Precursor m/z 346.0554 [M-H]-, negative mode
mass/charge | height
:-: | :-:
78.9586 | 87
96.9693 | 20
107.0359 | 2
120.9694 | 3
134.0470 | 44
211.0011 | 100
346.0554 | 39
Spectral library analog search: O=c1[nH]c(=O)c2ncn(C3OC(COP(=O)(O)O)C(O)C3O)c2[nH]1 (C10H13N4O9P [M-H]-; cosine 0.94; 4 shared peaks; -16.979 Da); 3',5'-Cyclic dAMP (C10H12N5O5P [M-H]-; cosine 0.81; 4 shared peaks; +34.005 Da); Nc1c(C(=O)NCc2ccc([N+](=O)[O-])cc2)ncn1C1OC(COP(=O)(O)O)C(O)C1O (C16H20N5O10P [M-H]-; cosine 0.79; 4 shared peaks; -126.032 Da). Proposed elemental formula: C10H14N5O7P. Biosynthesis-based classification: Carbohydrates; Nucleosides; Purine nucleos(t)ides. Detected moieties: alcohol; phosphate; imidazole; pyrimidine. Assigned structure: C1(O)C(OP(=O)(O)O)C(CO)OC1n1cnc2c(N)ncnc21. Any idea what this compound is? 3'-Adenylic acid. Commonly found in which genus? Homo. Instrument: Orbitrap ID-X. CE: stepped or merged NCE 20/30/60.
